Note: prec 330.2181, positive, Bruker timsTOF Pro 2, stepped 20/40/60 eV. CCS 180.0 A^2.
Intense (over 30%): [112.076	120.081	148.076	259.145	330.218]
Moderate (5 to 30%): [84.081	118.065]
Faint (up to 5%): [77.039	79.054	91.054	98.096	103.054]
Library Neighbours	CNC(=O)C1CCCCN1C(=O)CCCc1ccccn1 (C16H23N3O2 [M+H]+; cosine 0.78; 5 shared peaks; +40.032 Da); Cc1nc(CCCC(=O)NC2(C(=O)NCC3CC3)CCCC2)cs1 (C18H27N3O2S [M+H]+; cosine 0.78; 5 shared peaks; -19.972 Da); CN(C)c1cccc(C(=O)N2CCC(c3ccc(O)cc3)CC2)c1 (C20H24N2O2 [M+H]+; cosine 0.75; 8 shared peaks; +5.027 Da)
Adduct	[M+H]+
Formula	C19H27N3O2
Diagnostic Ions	84.081 = tetrahydropyridinium (piperidine type); 77.039 = phenyl
Smiles	O=C1CCCC(C(=O)N(CCN2CCCC2)c2ccccc2)N1C
